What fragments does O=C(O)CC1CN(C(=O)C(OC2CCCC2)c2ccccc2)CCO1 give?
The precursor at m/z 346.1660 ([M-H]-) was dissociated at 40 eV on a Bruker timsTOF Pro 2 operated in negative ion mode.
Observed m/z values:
# peak_mz	Intensity
97.0665	1000
175.1132	296
77.0402	211
144.0670	143
173.0611	103
192.0654	94
186.0907	66
149.0251	48
107.0496	40
173.0968	37
105.0356	33
188.0718	23
233.1059	21
117.0340	20
